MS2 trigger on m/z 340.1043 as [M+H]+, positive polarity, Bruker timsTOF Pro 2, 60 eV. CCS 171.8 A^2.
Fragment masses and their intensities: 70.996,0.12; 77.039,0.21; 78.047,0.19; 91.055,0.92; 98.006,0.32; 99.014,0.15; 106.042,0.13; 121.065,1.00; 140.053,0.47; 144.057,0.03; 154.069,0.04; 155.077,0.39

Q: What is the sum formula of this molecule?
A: C16H21NO3S2
Q: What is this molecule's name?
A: 2-tert-butyl-4-{[(3-methoxyphenyl)methanesulfonyl]methyl}-1,3-thiazole
Q: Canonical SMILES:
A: COc1cccc(CS(=O)(=O)Cc2csc(C(C)(C)C)n2)c1
